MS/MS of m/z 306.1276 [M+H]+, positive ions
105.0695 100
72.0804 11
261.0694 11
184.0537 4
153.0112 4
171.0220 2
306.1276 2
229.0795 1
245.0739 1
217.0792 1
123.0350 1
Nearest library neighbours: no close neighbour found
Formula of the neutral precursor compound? C15H19N3O2S
Q: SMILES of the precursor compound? CNC(=O)Cn1c(CO)cnc1SCc1ccccc1C
Instrument: Orbitrap ID-X
CE: NCE 30%
